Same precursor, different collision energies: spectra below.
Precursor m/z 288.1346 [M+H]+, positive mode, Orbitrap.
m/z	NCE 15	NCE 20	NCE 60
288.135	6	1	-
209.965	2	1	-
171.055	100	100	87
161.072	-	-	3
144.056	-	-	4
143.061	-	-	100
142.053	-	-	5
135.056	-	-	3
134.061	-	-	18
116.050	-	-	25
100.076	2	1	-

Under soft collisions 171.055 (C10H7N2O+) leads; under hard collisions 143.061 (C9H7N2+) leads.
1. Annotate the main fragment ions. 171.055 C10H7N2O+, 143.061 C9H7N2+, 134.061 C8H8NO+, 116.050 C8H6N+
2. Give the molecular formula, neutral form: C15H17N3O3
3. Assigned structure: C(CCCNC(=O)c1ccc(-c2ccn[nH]2)cc1)C(=O)O
4. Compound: 5-(4-(1h-pyrazol-5-yl)benzamido)pentanoic acid
